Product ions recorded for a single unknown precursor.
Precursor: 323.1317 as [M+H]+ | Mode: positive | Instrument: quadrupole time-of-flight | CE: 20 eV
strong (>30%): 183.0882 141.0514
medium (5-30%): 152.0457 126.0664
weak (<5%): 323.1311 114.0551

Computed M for [M+H]+: 323.1317 - 1.0073 = 322.1244
Mass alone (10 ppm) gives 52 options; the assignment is C15H16F2N4O2, error +0.9 ppm, RDBE 9.
Peak-by-peak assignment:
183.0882 C7H11N4O2+, loss of C8H6F2
152.0457 C6H6N3O2+, loss of C9H11F2N
141.0514 C8H7F2+, loss of C7H10N4O2
126.0664 C5H8N3O+, loss of C10H9F2NO
The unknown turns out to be 1-[1-(3,4-difluorophenyl)ethyl]-3-(6-methoxypyrimidin-4-yl)-1-methylurea; its formula is C15H16F2N4O2 and its SMILES is COc1cc(NC(=O)N(C)C(C)c2ccc(F)c(F)c2)ncn1.
